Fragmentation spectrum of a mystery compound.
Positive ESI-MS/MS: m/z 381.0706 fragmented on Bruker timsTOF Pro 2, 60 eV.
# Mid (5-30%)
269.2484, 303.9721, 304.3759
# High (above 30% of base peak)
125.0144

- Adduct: [M+H]+
- exact_mass_neutral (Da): 380.0631
- What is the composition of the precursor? C14H22ClN2O4S2+
- Determine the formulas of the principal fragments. 125.0144 C7H6Cl+
- Fragment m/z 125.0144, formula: C7H6Cl+
- Neutral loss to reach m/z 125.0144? C7H16N2O4S2
- Are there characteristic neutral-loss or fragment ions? 125.0144 = chlorobenzyl
- So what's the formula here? C14H21ClN2O4S2
- How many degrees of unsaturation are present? 5
- Functional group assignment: sulfonamide; benzene ring; piperidine; aryl chloride
- What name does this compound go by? 1-(2-chloro-6-methylbenzenesulfonyl)-N,N-dimethylpiperidine-3-sulfonamide
- Can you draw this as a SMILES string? Cc1cccc(Cl)c1S(=O)(=O)N1CCCC(S(=O)(=O)N(C)C)C1
